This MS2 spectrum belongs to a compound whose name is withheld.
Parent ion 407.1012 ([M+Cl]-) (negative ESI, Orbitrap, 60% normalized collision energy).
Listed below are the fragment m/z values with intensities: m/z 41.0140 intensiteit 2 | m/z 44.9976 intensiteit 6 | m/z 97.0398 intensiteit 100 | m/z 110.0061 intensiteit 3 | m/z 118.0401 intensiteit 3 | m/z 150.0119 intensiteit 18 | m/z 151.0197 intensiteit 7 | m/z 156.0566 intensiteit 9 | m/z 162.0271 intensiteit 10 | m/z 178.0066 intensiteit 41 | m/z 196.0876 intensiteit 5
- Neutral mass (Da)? 372.1322
- What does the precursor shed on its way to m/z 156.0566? C6H10ClF4N3O
- What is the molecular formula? C15H16F4N6O
- Canonical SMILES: Cc1nc(N(C)CC2CN(c3cc(C(F)(F)F)ncn3)C2)[nH]c(=O)c1F
